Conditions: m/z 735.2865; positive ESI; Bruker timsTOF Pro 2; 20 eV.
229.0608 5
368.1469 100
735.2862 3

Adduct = [2M+H]+
Formula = C17H17N7O3
Fragments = 368.1469 C17H18N7O3+; 229.0608 C12H9N2O3+
Smiles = c12ccccc1c(O)c(C(=O)NCC(=O)N1CCC(c3nn[nH]n3)C1)cn2
